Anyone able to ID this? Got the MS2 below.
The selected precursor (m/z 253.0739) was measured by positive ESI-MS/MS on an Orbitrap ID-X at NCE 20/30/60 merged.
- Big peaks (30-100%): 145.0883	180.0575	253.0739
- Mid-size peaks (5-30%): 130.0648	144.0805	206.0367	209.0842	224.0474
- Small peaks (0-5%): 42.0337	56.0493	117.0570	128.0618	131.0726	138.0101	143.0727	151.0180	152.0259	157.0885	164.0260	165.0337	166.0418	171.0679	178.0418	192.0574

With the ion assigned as [M+H]+, the free molecule has mass 253.0739 - 1.0073 = 252.0666.
11 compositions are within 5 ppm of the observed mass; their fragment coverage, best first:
C10H9FN4O3 +3.0 ppm, 100%
C12H13ClN2O2 +0.3 ppm, 99%
C11H13N2O3P +1.0 ppm, 99%
C7H10F2N4O4 -1.5 ppm, 96%
Although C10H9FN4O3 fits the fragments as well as C12H13ClN2O2 does, the formula is C12H13ClN2O2 (+0.3 ppm, RDBE 7).
Fragment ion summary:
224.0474 C11H11ClNO2+, loss of CH3N
209.0842 C11H14ClN2+, loss of carbon dioxide (CO2)
206.0367 C11H9ClNO+, loss of CH5NO
180.0575 C10H11ClN+, loss of C2H3NO2
145.0883 C10H11N+, loss of C2H3ClNO2
144.0805 C10H10N+, loss of C2H4ClNO2
130.0648 C9H8N+, loss of C3H6ClNO2
Substructures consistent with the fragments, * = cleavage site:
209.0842 *Nc1ccc(Cl)cc1C1(*)CCNCC1
206.0367 *OC1(c2cc(Cl)ccc2*)CCNCC1
Structure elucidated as O=C1Nc2ccc(Cl)cc2C2(CCNCC2)O1; its formula is C12H13ClN2O2.
